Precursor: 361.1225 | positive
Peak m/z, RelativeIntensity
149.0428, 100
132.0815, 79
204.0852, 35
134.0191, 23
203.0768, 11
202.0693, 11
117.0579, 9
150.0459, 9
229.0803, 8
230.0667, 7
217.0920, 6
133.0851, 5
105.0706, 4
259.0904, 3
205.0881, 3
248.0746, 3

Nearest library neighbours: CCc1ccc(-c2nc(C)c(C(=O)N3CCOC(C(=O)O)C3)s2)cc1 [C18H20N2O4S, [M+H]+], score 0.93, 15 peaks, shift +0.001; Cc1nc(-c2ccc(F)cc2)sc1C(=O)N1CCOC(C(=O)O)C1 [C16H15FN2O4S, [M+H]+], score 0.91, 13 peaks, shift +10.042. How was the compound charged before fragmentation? [M+H]+. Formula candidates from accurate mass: C18H20N2O4S (+2.3 ppm), C13H27Cl2N2O3P (+4.4 ppm), C15H18F2N2O6 (+5.4 ppm), C20H21ClO4 (+6.6 ppm), C9H19F2N6O5P (+8.2 ppm); 107 CHNOPSFCl formulas within 10 ppm. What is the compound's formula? C18H20N2O4S. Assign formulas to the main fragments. 204.0852 C12H14NS+, 203.0768 C12H13NS+, 202.0693 C12H12NS+. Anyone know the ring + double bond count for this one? 10. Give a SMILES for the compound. Cc1ccc(-c2nc(C)c(C(=O)N3CCOC(C(=O)O)C3)s2)c(C)c1. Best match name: 4-[2-(2,4-dimethylphenyl)-4-methyl-1,3-thiazole-5-carbonyl]morpholine-2-carboxylic acid. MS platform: Bruker timsTOF Pro 2. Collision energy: 60 eV. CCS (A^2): 184.1.
